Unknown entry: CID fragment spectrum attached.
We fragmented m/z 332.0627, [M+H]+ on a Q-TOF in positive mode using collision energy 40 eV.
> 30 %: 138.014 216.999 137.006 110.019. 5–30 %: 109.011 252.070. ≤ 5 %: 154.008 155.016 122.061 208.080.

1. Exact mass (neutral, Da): 331.0548
2. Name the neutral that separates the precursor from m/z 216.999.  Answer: C5H9NO2
3. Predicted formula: C13H17NO5S2
4. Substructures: carboxylic acid; amide; pyrrolidine; thiophene
5. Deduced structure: Cc1sc(C(=O)N2CCCC2C(=O)O)cc1CS(C)(=O)=O
